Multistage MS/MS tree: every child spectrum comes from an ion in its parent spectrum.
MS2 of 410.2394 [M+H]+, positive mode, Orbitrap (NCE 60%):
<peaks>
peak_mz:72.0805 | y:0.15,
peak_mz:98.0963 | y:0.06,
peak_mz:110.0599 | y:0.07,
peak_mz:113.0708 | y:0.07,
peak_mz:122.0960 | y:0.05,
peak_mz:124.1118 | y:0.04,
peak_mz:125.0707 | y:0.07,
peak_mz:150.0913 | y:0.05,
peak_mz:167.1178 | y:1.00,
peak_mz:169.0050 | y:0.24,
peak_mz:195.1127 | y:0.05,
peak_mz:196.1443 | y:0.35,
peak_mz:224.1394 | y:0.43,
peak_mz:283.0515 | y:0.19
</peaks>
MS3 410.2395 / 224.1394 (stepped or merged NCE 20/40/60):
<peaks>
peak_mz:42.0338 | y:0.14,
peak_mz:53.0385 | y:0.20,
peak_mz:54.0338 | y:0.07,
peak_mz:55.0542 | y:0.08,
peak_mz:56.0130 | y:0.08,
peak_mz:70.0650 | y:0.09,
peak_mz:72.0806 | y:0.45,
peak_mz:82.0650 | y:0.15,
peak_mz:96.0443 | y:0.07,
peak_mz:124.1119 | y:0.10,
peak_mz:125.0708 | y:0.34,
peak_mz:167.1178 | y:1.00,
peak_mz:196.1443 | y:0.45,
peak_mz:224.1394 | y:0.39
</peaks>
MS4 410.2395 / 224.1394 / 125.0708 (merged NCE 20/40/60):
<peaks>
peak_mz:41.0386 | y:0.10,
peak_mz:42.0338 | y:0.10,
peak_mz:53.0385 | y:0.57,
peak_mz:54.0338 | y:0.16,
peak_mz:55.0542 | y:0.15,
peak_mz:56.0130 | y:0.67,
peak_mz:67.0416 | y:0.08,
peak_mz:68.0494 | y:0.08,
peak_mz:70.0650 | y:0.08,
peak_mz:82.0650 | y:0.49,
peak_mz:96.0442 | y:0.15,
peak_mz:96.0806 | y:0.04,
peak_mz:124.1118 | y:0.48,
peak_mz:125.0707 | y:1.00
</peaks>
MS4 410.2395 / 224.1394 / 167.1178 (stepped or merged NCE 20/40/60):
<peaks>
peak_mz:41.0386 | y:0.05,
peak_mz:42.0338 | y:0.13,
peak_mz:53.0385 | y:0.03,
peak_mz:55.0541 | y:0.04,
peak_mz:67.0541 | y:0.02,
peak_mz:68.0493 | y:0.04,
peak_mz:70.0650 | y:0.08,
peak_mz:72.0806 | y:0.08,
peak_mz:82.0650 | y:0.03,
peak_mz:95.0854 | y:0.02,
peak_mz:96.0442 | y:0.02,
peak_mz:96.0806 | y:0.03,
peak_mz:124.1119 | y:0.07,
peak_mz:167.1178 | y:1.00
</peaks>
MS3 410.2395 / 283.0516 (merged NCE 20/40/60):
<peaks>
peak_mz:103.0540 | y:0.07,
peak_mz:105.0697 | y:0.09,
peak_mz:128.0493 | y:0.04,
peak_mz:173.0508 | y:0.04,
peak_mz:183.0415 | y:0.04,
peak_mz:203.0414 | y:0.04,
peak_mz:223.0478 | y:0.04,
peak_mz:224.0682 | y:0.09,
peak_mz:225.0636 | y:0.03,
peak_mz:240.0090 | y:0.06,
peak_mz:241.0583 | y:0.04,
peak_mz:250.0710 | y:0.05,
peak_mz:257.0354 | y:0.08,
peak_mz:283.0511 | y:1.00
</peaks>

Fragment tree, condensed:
C19H32N5O5+, minus C8H14N2O3 gives C11H18N3O2+, minus C5H9NO gives C6H9N2O+
C19H32N5O5+, minus C8H14N2O3 gives C11H18N3O2+, minus C2H3NO gives C9H15N2O+
formula	C19H31N5O5
smiles	CCCN1CCC2(CC1)NC(=O)N(CC(=O)N1CCN(C(=O)OCC)CC1)C2=O
